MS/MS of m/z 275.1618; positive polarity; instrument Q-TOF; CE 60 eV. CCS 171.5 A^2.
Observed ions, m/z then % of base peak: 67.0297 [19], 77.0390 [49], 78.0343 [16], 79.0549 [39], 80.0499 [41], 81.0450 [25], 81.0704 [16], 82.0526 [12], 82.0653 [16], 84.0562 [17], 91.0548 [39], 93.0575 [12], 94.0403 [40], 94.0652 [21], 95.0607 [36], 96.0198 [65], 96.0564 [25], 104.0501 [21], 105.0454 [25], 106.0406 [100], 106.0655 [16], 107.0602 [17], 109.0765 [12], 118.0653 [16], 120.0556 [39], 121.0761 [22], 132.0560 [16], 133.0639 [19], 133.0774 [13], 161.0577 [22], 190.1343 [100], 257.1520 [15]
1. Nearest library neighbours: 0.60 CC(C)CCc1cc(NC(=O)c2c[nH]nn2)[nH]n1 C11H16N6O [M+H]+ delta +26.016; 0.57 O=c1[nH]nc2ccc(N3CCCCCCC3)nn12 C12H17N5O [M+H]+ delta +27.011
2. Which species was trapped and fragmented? [M+H]+
3. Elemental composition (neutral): C13H18N6O
4. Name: N-(5-cycloheptyl-1H-pyrazol-3-yl)-1H-1,2,3-triazole-4-carboxamide
5. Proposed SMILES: O=C(Nc1cc(C2CCCCCC2)[nH]n1)c1c[nH]nn1
